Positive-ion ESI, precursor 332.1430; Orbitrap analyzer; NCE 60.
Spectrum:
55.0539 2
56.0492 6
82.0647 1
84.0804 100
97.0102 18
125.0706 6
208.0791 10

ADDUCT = [M+H]+
FORMULA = C17H21N3O2S
RDBE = 9
GROUPS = amide, piperidine, thiophene, pyrimidine
SMILES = Cc1cc(C)nc(OC2CCCN(C(=O)Cc3ccsc3)C2)n1
